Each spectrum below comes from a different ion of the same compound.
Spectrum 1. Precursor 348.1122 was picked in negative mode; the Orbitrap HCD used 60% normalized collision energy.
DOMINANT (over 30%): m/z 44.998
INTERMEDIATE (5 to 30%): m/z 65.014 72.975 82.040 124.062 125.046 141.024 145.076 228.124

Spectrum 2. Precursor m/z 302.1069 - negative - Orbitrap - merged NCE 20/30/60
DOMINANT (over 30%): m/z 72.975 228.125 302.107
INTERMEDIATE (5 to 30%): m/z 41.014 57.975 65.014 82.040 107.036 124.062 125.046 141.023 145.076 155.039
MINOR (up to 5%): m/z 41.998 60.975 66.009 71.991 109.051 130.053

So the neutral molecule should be 303.1140 from 348.1122 as [M+HCOO]-, 303.1142 from 302.1069 as [M-H]-.
{"formula": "C14H17N5OS", "fragments": "from the [M+HCOO]- precursor, 141.024 C4H5N4S-; 72.975 C2HOS-", "smiles": "CC(NC(=O)CSc1nc(N)cc(N)n1)c1ccccc1", "name": "2-[(4,6-diaminopyrimidin-2-yl)sulfanyl]-N-(1-phenylethyl)acetamide"}
